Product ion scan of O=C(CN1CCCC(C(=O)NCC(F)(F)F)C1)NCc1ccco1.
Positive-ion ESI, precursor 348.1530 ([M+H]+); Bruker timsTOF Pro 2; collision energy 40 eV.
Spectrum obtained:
223.106 ... 100 / 180.064 ... 31 / 81.034 ... 12 / 124.076 ... 6 / 84.081 ... 4 / 112.076 ... 4
